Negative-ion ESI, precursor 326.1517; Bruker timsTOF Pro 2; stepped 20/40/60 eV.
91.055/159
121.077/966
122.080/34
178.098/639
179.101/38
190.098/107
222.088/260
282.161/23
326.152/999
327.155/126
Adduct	[M-H]-
Formula	C18H21N3O3
Precursor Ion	C18H20N3O3-
Smiles	c12ncc(C(=O)N(CCc3ccccc3)CC(=O)O)n1CCCC2
Name	2-(1-{5H,6H,7H,8H-imidazo[1,2-a]pyridin-3-yl}-N-(2-phenylethyl)formamido)acetic acid
